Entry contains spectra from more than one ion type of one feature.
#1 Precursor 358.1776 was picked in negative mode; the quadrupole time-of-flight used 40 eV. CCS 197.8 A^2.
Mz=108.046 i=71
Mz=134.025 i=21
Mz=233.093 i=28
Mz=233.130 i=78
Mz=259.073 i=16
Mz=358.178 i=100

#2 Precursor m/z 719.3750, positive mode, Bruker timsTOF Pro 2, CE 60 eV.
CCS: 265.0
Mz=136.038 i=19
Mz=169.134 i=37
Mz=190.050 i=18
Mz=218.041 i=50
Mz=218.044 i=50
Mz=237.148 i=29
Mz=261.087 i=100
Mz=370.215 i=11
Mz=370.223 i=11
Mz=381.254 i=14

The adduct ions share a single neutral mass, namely 359.1849 from 358.1776 as [M-H]-, 359.1839 from 719.3750 as [2M+H]+.
1. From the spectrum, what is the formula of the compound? C19H25N3O4
2. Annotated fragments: from the [M-H]- precursor, 259.073 C13H11N2O4-; 233.130 C13H17N2O2-; 233.093 C12H13N2O3-; 134.025 C7H4NO2-; 108.046 C6H6NO-
3. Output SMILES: CN1CC(C(=O)Nc2ccc(C(=O)NC3CCCCC3)c(O)c2)CC1=O
